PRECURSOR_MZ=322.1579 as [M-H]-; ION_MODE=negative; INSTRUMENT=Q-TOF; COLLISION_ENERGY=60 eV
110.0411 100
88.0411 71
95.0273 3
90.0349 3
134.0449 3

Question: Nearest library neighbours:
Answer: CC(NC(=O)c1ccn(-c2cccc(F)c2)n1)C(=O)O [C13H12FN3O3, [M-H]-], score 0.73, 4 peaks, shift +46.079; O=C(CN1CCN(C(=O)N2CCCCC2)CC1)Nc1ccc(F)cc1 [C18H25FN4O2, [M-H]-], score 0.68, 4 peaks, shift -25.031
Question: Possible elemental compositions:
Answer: C16H22FN3O3 (+2.0 ppm), C11H20F3N7O (-9.2 ppm), C13H23F6NO (-9.9 ppm); 29 CHNOPSFCl formulas within 10 ppm
Question: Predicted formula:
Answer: C16H22FN3O3
Question: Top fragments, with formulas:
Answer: 110.0411 C6H5FN-; 90.0349 C6H4N-; 88.0411 C3H6NO2-
Question: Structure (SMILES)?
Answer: CC(NC(=O)C(C)N1CCN(c2ccc(F)cc2)CC1)C(=O)O
